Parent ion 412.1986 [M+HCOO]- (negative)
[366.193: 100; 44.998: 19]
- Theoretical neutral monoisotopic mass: 367.2008
- Formulas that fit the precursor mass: C20H33NOS2 (+0.1 ppm), C16H30FNO7 (-0.6 ppm), C20H25N5O2 (-1.2 ppm); 18 CHNOPSFCl formulas within 5 ppm
- Assigned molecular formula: C20H25N5O2
- Main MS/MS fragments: 366.193 C20H24N5O2-
- Inferred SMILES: Cc1c(C(=O)NC2CCN(C(=O)C3CC3)CC2C)cnn1-c1ccncc1
- Which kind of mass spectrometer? Orbitrap ID-X
- Which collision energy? NCE 15%
